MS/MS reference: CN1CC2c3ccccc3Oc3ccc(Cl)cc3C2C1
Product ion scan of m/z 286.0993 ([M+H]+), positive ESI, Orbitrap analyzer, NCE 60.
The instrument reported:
229.0414 12 "C14H10ClO+" | 219.0805 8 "C16H11O+" | 215.0259 19 "C13H8ClO+" | 194.0726 20 "C11H13ClN+" | 166.0777 36 "C13H10+" | 165.0699 22 "C13H9+" | 144.0807 5 "C10H10N+" | 44.0495 100 "C2H6N+"
